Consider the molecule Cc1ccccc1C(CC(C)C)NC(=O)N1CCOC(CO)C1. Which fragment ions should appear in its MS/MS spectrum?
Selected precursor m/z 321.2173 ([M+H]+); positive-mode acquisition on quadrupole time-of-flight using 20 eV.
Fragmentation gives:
86.097	6	C5H12N+
100.077	3	C5H10NO+
105.071	100	C8H9+
118.087	86	C5H12NO2+
144.066	19	C6H10NO3+
161.093	26	C6H13N2O3+
161.133	28	C12H17+
229.156	7	C11H21N2O3+
321.218	24	C18H29N2O3+
CCS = 179.3
